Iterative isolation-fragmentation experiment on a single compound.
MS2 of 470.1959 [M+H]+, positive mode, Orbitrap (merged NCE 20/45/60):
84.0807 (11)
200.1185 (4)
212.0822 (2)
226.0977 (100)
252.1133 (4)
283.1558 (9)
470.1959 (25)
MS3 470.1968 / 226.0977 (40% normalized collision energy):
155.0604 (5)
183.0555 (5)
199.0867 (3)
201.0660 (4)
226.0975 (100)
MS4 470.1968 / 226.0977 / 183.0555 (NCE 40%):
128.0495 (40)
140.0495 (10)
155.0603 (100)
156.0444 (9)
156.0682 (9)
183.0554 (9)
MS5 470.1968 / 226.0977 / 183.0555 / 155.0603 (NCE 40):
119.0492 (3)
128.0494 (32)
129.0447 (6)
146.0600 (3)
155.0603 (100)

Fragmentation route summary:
C24H29ClN5O3+, minus C11H17ClN2O2 gives C13H12N3O+, minus C2H5N gives C11H7N2O+, minus CO gives C10H7N2+
1. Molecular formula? C24H28ClN5O3
2. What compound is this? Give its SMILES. COc1cc(OC)c(NC(=O)Nc2ccc3nc(N4CCN(C)CC4)cc(C)c3c2)cc1Cl
